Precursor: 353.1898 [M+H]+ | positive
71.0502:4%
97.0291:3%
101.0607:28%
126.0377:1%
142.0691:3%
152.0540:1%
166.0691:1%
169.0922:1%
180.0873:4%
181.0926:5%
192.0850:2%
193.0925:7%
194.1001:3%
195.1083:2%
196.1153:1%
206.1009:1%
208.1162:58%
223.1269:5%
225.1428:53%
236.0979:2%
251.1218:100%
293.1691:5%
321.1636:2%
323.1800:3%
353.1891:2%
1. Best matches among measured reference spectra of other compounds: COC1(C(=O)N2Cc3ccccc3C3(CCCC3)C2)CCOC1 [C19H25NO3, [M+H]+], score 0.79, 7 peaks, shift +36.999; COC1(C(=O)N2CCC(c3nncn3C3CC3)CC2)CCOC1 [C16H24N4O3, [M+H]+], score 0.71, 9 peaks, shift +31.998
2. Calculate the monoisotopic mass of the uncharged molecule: 352.1821
3. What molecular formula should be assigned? C18H28N2O3S
4. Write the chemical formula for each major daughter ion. 251.1218 C13H19N2OS+; 225.1428 C12H21N2S+; 208.1162 C12H18NS+
5. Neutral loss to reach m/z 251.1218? C5H10O2
6. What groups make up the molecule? amide; methoxy; piperidine; thiazole
7. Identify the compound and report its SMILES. COC1(C(=O)N2CCC(c3nc(C(C)(C)C)cs3)CC2)CCOC1
8. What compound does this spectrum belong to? 4-(4-tert-butyl-1,3-thiazol-2-yl)-1-(3-methoxyoxolane-3-carbonyl)piperidine
9. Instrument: Bruker timsTOF Pro 2
10. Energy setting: 40 eV
11. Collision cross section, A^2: 177.2
